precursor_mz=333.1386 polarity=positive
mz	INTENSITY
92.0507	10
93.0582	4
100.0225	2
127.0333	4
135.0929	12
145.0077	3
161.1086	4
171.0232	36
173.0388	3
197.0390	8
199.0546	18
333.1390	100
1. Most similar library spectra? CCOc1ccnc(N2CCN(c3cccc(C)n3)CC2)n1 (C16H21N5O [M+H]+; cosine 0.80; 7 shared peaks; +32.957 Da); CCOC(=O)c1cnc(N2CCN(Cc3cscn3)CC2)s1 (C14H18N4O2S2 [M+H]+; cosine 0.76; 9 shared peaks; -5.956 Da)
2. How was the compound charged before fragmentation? [M+H]+
3. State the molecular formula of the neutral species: C16H20N4O2S
4. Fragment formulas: 161.1086 C10H13N2+; 135.0929 C8H11N2+; 92.0507 C6H6N+
5. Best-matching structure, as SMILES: CCOC(=O)c1cnc(N2CCN(Cc3ccccn3)CC2)s1
6. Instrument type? Bruker timsTOF Pro 2
7. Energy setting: 20/40/60 eV combined
8. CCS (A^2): 185.0
